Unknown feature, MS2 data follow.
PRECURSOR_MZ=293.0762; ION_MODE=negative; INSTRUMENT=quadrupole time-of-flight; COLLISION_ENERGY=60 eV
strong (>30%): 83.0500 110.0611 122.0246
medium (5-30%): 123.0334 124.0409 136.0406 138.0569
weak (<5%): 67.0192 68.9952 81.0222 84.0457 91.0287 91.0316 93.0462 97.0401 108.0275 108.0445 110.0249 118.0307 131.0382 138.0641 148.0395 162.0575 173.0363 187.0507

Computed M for [M-H]-: 293.0762 + 1.0073 = 294.0835
Taking C11H13F3N2O4 from the 49 candidates at 10 ppm (+2.5 ppm error, RDBE 5).
Fragment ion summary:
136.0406 C7H6NO2-, loss of C4H6F3NO2
124.0409 C6H6NO2-, loss of C5H6F3NO2
122.0246 C6H4NO2-, loss of C5H8F3NO2
110.0611 C6H8NO-, loss of C5H4F3NO3
83.0500 C5H7O-, loss of C6H5F3N2O3
Conclusion: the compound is O=C1C(NC(=O)C2(C(=O)O)CC2)CCN1CC(F)(F)F, formula C11H13F3N2O4.
